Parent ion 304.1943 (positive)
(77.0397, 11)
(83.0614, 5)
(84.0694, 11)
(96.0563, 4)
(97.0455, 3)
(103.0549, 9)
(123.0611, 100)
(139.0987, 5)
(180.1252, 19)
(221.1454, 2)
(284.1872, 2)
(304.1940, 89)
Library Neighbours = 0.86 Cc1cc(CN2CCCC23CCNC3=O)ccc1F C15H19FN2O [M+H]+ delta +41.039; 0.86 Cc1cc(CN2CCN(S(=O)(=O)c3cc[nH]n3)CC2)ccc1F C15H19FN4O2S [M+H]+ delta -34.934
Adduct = [M+H]+
Candidate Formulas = C13H23F2N5O (-0.1 ppm), C15H27ClFN3 (-2.4 ppm), C16H22FN5 (+3.6 ppm), C11H25N7OS (+9.5 ppm); 8 CHNOPSFCl formulas within 10 ppm
Formula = C16H22FN5
Fragments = 180.1252 C8H14N5+, 123.0611 C8H8F+, 103.0549 C8H7+, 84.0694 C4H8N2+, 77.0397 C6H5+
Diagnostic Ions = 77.0397 = phenyl
Smiles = Cc1nc(CN2CCN(Cc3ccc(F)c(C)c3)CC2)n[nH]1
Instrument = Bruker timsTOF Pro 2
Collision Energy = stepped 20/40/60 eV
Ccs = 179.7
